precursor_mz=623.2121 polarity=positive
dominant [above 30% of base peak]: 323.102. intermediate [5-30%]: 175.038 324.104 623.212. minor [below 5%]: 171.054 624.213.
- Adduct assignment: [2M+Na]+
- Anyone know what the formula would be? C16H16N2O4
- Give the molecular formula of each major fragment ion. 175.038 C8H8NaO3+, 171.054 C8H8N2NaO+
- What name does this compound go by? 6-[(2-methyl-1,3-benzoxazol-5-yl)carbamoyl]cyclohex-3-ene-1-carboxylic acid
- SMILES: Cc1nc2cc(NC(=O)C3CC=CCC3C(=O)O)ccc2o1
- Which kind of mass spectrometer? Bruker timsTOF Pro 2
- CE: 20/40/60 eV combined
- Collision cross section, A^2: 240.3
